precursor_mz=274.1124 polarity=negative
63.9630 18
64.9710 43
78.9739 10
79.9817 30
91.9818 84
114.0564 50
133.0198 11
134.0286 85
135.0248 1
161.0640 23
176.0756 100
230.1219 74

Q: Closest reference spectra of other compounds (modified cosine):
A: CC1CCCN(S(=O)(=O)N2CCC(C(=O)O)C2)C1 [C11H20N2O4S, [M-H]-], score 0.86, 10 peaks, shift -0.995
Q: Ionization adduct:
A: [M-H]-
Q: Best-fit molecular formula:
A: C12H21NO4S
Q: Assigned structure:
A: O=C(O)C1CCN(S(=O)(=O)CC2CCCCC2)C1
Q: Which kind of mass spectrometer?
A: Bruker timsTOF Pro 2
Q: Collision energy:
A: 40 eV
Q: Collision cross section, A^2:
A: 161.9
